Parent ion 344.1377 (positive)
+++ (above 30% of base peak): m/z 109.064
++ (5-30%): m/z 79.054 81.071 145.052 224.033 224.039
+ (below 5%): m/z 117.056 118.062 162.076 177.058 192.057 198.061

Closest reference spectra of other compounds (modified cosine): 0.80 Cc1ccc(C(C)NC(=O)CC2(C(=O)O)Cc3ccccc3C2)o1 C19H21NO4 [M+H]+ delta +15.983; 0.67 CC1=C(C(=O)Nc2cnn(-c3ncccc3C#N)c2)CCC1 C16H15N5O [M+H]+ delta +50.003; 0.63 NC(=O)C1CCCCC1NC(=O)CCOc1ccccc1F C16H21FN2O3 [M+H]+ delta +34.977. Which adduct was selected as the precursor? [M+Na]+. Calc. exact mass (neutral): 321.1477. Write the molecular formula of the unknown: C19H19N3O2. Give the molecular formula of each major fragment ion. 117.056 C8H7N+, 109.064 C7H9O+, 79.054 C6H7+. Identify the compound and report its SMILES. COCc1cccc(C(=O)NCc2ccccc2-n2cccn2)c1. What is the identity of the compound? 3-(methoxymethyl)-N-{[2-(1H-pyrazol-1-yl)phenyl]methyl}benzamide. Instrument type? Bruker timsTOF Pro 2. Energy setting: 40 eV. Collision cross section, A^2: 186.6.
